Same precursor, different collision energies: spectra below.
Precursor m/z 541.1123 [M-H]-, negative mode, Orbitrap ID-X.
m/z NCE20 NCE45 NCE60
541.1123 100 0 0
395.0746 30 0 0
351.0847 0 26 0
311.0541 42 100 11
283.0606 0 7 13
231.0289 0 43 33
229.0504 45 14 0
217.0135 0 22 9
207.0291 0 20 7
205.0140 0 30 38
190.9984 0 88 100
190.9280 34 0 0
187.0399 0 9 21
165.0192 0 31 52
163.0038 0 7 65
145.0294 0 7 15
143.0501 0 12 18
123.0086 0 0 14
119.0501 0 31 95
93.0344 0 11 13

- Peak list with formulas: 395.0746 C21H15O8-, 351.0847 C20H15O6-, 311.0541 C17H11O6-, 283.0606 C16H11O5-, 231.0289 C12H7O5-, 229.0504 C13H9O4-, 217.0135 C11H5O5-, 187.0399 C11H7O3-
- What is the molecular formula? C30H22O10
- Chemotaxonomic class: Phenylpropanoids and polyketides > Flavonoids > Biflavonoids and polyflavonoids
- NP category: Shikimates and Phenylpropanoids > Flavonoids
- Output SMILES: O=C1CC(c2ccc(O)cc2)Oc2cc(O)c(-c3c(O)cc(O)c4c3OC(c3ccc(O)cc3)CC4=O)c(O)c21
- Which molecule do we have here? Rhusflavone
